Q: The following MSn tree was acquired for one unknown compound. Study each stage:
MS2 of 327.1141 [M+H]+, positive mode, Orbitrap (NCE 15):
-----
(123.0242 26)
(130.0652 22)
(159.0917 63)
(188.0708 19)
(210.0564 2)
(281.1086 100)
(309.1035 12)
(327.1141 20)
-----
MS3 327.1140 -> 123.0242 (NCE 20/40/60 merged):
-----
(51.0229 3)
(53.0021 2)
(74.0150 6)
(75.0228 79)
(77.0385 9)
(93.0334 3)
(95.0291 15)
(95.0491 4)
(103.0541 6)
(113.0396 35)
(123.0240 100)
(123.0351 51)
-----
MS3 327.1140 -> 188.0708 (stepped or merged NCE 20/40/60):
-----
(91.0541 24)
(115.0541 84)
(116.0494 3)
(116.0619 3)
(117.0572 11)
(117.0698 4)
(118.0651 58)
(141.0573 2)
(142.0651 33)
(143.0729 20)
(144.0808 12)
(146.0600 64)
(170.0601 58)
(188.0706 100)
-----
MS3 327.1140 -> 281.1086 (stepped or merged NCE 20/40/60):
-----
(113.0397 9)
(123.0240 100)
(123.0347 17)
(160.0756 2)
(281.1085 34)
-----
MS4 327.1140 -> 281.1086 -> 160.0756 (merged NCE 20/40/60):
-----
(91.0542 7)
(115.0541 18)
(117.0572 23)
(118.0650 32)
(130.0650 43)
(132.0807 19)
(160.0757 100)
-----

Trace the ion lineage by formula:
C18H16FN2O3+ -(C11H12N2O2)-> C7H4FO+
C18H16FN2O3+ -(C7H6FNO)-> C11H10NO2+
C18H16FN2O3+ -(CH2O2)-> C17H14FN2O+ -(C7H4FN)-> C10H10NO+
Question: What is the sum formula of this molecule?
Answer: C18H15FN2O3
Question: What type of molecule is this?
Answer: Benzenoids > Benzene and substituted derivatives > Benzoic acids and derivatives
Question: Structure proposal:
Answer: O=C(NC(Cc1c[nH]c2ccccc12)C(=O)O)c1ccc(F)cc1
